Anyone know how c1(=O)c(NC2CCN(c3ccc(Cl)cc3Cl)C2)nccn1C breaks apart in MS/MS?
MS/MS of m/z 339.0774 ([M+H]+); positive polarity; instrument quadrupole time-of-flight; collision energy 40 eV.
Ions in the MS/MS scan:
214.019(84) <C10H10Cl2N+>; 212.003(14) <C10H8Cl2N+>; 178.098(18) <C9H12N3O+>; 178.042(13) <C10H9ClN+>; 173.988(55) <C7H6Cl2N+>; 171.972(75) <C7H4Cl2N+>; 166.098(19) <C8H12N3O+>; 151.019(13); 150.067(100) <C7H8N3O+>; 126.066(26) <C5H8N3O+>; 125.071(13); 125.059(21); 111.056(12) <C5H7N2O+>
